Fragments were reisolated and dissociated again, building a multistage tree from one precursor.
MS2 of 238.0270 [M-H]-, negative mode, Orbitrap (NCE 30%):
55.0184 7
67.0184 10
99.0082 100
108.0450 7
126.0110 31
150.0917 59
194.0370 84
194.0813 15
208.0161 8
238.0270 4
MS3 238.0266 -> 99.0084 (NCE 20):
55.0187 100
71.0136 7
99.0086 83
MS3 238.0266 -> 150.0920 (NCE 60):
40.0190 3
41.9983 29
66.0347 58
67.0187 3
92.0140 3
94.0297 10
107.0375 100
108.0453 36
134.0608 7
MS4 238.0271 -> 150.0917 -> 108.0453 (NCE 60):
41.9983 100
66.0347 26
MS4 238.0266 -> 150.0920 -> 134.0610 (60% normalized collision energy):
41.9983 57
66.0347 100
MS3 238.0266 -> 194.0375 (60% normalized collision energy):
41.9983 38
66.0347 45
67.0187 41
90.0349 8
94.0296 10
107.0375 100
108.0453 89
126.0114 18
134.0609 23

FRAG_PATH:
C11H9ClNO3- -(C7H6ClN)-> C4H3O3-
C11H9ClNO3- -(CO2)-> C10H9ClNO-
What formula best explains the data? C11H10ClNO3. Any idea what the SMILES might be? O=C(O)C1CC(=O)N(c2cccc(Cl)c2)C1. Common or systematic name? 1-(3-chlorophenyl)-5-oxopyrrolidine-3-carboxylic acid.
